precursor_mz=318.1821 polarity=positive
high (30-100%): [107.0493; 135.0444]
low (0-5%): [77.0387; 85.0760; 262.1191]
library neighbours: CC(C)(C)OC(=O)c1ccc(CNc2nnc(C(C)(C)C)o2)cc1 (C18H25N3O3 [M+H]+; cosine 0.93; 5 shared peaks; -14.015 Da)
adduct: [M+H]+
neutral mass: 317.1739
candidate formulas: C9H25ClFN7O2 (+1.9 ppm), C17H23N3O3 (+2.8 ppm), C15H25F2N3S (+3.5 ppm), C15H20FN7 (-5.0 ppm), C14H27N3O3S (-7.8 ppm); 23 CHNOPSFCl formulas within 10 ppm
formula: C17H23N3O3
precursor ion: C17H24N3O3+
smiles: CCCc1nnc(NCc2ccc(C(=O)OC(C)(C)C)cc2)o1
instrument: Bruker timsTOF Pro 2
collision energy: 40 eV
ccs: 187.4
